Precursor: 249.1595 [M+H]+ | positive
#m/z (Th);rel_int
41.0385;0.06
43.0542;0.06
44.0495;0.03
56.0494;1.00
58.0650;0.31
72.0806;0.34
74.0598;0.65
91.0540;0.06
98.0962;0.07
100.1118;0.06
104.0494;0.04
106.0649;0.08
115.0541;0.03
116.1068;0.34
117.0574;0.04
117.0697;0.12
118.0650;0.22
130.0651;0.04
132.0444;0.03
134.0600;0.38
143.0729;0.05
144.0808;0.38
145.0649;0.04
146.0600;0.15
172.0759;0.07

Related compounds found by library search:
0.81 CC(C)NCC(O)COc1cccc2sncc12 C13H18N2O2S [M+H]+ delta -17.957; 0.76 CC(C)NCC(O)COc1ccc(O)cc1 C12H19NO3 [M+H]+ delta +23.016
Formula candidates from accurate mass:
C14H20N2O2 (-1.0 ppm), C9H21ClN6 (+2.4 ppm), C7H20N8S (-3.8 ppm)
What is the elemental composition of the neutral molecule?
C14H20N2O2
Product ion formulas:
144.0808 C10H10N+; 134.0600 C8H8NO+; 118.0650 C8H8N+; 116.1068 C6H14NO+; 74.0598 C3H8NO+; 72.0806 C4H10N+; 58.0650 C3H8N+; 56.0494 C3H6N+
Structure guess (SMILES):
CC(C)NCC(O)COc1cccc2[nH]ccc12
Exam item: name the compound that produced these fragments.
pindolol
Instrument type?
Orbitrap ID-X
Collision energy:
NCE 60%
